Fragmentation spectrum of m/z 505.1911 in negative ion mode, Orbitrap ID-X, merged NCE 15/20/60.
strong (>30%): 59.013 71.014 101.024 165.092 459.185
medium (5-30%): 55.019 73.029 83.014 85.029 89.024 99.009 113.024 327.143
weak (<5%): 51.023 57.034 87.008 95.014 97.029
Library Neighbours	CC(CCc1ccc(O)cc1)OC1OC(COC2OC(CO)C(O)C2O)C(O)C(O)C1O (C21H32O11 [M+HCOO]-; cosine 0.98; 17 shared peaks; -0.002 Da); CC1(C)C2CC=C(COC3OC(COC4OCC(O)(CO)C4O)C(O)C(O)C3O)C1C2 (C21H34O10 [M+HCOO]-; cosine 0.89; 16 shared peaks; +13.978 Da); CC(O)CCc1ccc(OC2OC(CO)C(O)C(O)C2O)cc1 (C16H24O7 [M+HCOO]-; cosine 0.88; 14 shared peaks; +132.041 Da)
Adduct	[M+HCOO]-
Candidate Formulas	C19H31ClFN6O2P (+2.2 ppm), C19H34F2O8S (-2.9 ppm), C21H32O11 (-3.4 ppm), C17H37ClN4O4S2 (-3.4 ppm), C24H35Cl2FO3 (-4.0 ppm); 111 CHNOPSFCl formulas within 5 ppm
Formula	C21H32O11
Precursor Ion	C22H33O13-
Fragments	459.185 C21H31O11-, 165.092 C10H13O2-, 59.013 C2H3O2-
Neutral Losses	CH2O2 (formic acid from the adduct) to 459.185
Class	Fatty Acyls / Fatty acyl glycosides
Np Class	Shikimates and Phenylpropanoids > Phenylethanoids (C6-C2) > Phenylethanoids
Smiles	CC(CCc1ccc(O)cc1)OC1OC(COC2OCC(O)(CO)C2O)C(O)C(O)C1O
